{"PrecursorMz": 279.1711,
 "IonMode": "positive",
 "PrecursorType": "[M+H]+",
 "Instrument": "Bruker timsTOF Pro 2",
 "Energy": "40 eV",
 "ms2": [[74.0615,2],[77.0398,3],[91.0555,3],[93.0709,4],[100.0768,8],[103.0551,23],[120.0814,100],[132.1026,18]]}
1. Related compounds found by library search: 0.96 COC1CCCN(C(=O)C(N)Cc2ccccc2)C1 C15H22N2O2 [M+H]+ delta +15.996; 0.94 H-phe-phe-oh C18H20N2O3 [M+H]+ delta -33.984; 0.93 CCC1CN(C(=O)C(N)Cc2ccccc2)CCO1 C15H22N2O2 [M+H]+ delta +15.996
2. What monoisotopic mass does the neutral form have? 278.1630
3. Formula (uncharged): C15H22N2O3
4. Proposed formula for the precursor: C15H23N2O3+
5. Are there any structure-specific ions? 120.0814 = phenylalanine immonium; 100.0768 = methylene-morpholinium; 91.0555 = benzyl/tropylium; 77.0398 = phenyl
6. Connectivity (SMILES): COCC1CN(C(=O)C(N)Cc2ccccc2)CCO1
